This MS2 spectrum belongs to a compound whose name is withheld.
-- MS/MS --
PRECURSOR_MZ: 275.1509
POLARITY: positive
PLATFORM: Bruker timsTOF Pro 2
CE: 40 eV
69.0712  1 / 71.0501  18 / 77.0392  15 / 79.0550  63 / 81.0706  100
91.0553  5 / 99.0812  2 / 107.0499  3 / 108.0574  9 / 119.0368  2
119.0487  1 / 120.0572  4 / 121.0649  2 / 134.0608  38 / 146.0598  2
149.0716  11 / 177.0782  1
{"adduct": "[M+H]+", "neutral_mass": "274.1430", "precursor_ion": "C14H19N4O2+", "fragments": "120.0572 C6H6N3+, 108.0574 C5H6N3+, 107.0499 C7H7O+, 91.0553 C7H7+, 81.0706 C6H9+, 79.0550 C6H7+, 77.0392 C6H5+, 71.0501 C4H7O+", "diagnostic_ions": "77.0392 = phenyl", "formula": "C14H18N4O2", "rdbe": "8", "groups": "methoxy; benzene ring", "smiles": "O(C)c1cccc(-c2nnn(CCC3CCCO3)n2)c1"}
